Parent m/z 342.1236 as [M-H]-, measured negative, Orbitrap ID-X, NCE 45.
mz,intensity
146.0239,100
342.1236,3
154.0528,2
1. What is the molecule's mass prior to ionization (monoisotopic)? 343.1321
2. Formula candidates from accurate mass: C12H23ClFN3O5 (-0.4 ppm), C21H17N3O2 (-3.5 ppm), C17H13N9 (+4.3 ppm), C14H22F4NO2P (-4.5 ppm); 30 CHNOPSFCl formulas within 5 ppm
3. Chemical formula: C21H17N3O2
4. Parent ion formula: C21H16N3O2-
5. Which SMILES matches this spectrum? N#Cc1ccc2[nH]cc(CCCCN3C(=O)c4ccccc4C3=O)c2c1
